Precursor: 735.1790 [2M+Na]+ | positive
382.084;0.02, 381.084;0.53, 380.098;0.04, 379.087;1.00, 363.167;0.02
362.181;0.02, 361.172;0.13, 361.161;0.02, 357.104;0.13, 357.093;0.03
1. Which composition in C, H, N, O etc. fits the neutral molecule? C16H21ClN2O3S
2. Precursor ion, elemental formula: C32H42Cl2N4NaO6S2+
3. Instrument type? Bruker timsTOF Pro 2
4. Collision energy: 20 eV
5. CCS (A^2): 245.6
